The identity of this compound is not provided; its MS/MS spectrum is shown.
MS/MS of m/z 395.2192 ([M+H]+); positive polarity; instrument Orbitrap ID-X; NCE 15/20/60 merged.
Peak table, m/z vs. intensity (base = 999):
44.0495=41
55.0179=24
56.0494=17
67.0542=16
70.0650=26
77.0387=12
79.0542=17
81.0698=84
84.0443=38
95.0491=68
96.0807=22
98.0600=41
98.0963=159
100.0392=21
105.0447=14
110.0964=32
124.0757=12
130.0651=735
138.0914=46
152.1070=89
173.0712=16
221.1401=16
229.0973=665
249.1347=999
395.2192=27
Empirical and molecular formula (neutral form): C21H26N6O2. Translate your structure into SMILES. O=C(CCC(=O)N1CCC(c2ccccc2)=N1)N1CCCC(Cn2ccnn2)C1.
